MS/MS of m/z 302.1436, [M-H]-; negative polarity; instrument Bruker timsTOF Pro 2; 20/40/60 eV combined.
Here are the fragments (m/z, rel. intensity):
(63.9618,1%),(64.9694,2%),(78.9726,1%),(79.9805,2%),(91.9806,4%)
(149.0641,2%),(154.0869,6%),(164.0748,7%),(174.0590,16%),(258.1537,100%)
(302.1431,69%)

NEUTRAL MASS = 303.1504
PRECURSOR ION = C14H24NO4S-
FRAGMENTS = 258.1537 C13H24NO2S-, 174.0590 C7H12NO2S-, 164.0748 C6H14NO2S-
FORMULA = C14H25NO4S
RDBE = 3
NAME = rac-(3aR,6aS)-1-(3,3-dimethylbutanesulfonyl)-octahydrocyclopenta[b]pyrrole-3a-carboxylic acid
SMILES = CC(C)(C)CCS(=O)(=O)N1CCC2(C(=O)O)CCCC12
